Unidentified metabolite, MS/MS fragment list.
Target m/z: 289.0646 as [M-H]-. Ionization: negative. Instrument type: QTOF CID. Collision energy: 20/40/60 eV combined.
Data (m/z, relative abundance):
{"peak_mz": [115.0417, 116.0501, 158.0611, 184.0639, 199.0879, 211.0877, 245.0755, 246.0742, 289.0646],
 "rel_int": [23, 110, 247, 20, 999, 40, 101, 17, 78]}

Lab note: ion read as [M-H]-, so M = 289.0646 + 1.0073 = 290.0719 Da.
Note: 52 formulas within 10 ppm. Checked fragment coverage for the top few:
C8H15N6O2PS +1.4 ppm, 97%
C14H14N2O3S -2.2 ppm, 97%
C11H15FN2O4S -6.1 ppm, 96%
Tied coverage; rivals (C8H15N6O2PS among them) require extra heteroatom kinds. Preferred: C14H14N2O3S, -2.2 ppm, RDBE 9.
Key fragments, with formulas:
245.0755 C13H13N2OS-, loss of carbon dioxide (CO2)
211.0877 C13H11N2O-, loss of CH2O2S
199.0879 C12H11N2O-, loss of C2H2O2S
116.0501 C8H6N-, loss of C6H7NO3S
Thus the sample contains 3-(1H-indole-6-amido)thiolane-3-carboxylic acid (C14H14N2O3S), drawn as O=C(NC1(C(=O)O)CCSC1)c1ccc2cc[nH]c2c1.
